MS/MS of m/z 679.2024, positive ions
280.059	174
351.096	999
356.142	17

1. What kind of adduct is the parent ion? [2M+Na]+
2. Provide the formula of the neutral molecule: C17H16N2O5
3. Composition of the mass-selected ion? C34H32N4NaO10+
4. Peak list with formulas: 351.096 C17H16N2NaO5+; 280.059 C14H11NNaO4+
5. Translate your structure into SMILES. CN(CC(=O)O)C(=O)c1occc1CN1C(=O)Cc2ccccc21
6. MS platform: Bruker timsTOF Pro 2
7. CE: 40 eV
8. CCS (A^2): 250.4
